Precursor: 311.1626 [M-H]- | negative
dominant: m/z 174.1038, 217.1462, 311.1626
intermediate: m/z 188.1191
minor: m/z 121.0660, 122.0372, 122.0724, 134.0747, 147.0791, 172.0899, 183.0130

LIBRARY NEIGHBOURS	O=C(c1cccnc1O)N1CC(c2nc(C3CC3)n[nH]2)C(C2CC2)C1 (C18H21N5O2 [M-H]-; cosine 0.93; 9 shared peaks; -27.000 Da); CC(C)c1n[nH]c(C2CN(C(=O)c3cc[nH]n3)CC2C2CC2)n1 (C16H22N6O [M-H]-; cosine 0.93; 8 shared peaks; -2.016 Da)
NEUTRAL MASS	312.1699
CANDIDATE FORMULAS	C16H20N6O (+0.1 ppm), C14H29ClO5 (-1.5 ppm), C14H25N4O2P (-5.2 ppm), C18H26F2S (-7.9 ppm); 29 CHNOPSFCl formulas within 10 ppm
FORMULA	C16H20N6O
FRAGMENTS	217.1462 C12H17N4-, 188.1191 C11H14N3-, 174.1038 C10H12N3-, 172.0899 C10H10N3-
NAME	3-cyclopropyl-5-[(3R,4R)-4-cyclopropyl-1-(1H-pyrazole-3-carbonyl)pyrrolidin-3-yl]-1H-1,2,4-triazole
SMILES	O=C(c1cc[nH]n1)N1CC(c2nc(C3CC3)n[nH]2)C(C2CC2)C1
INSTRUMENT	Bruker timsTOF Pro 2
COLLISION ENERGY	stepped 20/40/60 eV
CCS	187.1
